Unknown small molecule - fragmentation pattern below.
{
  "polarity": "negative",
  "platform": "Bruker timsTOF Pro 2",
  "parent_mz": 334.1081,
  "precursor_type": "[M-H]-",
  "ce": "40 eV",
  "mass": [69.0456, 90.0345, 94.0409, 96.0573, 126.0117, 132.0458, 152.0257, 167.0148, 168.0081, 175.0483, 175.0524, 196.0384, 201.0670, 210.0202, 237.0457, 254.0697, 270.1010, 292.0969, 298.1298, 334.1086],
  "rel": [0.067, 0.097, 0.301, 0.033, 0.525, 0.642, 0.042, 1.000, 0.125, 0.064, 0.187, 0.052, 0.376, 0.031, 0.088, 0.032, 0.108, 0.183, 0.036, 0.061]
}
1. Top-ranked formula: C15H18ClN5O2
2. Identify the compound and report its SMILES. CCn1ncnc1C(C)NC(=O)c1ccc(NC(C)=O)c(Cl)c1
